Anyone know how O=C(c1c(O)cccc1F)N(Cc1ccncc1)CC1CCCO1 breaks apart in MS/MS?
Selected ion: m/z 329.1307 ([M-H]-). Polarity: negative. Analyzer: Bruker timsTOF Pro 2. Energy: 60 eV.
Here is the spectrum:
110.018  55 "C6H3FO-"
111.026  37 "C6H4FO-"
118.030  79 "C7H4NO-"
146.027  19
181.053  20 "C12H7NO-"
194.063  19 "C10H9FNO2-"
195.057  100
223.051  76 "C13H7N2O2-"
Collision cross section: 184.3
